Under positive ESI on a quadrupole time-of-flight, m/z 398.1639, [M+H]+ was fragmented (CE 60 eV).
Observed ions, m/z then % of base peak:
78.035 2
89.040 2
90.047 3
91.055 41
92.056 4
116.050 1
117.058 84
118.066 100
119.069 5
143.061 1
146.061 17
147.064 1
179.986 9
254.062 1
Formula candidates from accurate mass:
C22H24ClN3O2 (+2.3 ppm), C13H28N5O5PS (+4.4 ppm), C19H28ClN3O2S (-6.2 ppm); 102 CHNOPSFCl formulas within 10 ppm
Empirical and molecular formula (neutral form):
C22H24ClN3O2
Substructures:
amide, benzene ring, pyridine, piperidine, aryl chloride
Annotated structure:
CC1CCCCN1C(=O)c1ccc(NC(=O)C2(c3ccccn3)CC2)cc1Cl
Proposed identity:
N-[3-chloro-4-(2-methylpiperidine-1-carbonyl)phenyl]-1-(pyridin-2-yl)cyclopropane-1-carboxamide
